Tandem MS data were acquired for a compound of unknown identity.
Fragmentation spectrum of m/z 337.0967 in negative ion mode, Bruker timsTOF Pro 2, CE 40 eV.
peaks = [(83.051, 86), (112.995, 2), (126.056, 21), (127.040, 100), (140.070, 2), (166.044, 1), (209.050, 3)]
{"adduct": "[M-H]-", "fragments": "127.040 C6H7O3-, 126.056 C6H8NO2-, 83.051 C5H7O-", "formula": "C16H19ClN2O4", "groups": "carboxylic acid, amide, lactam, benzene ring, piperazine, aryl chloride", "smiles": "CC(C)(CC(=O)N1CCNC(=O)C1c1ccccc1Cl)C(=O)O"}
